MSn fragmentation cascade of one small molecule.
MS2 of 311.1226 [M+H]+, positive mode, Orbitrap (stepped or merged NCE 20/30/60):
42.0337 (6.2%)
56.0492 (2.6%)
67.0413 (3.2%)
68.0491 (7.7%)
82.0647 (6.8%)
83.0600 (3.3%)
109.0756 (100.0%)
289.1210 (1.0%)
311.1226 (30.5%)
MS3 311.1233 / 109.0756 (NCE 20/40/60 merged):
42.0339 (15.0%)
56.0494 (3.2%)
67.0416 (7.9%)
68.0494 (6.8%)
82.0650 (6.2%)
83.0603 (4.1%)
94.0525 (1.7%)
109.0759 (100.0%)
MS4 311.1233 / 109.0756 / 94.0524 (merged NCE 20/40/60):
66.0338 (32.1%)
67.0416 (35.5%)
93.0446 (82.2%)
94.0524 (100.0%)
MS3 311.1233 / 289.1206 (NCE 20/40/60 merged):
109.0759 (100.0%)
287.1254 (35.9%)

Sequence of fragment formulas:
C13H14F3N6+, minus C7H5F3N4 gives C6H9N2+, minus CH3 gives C5H6N2+
Q: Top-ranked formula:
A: C13H13F3N6
Q: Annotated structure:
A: n12ccnc(NCCc3cnn(C)c3)c1cc(C(F)(F)F)n2
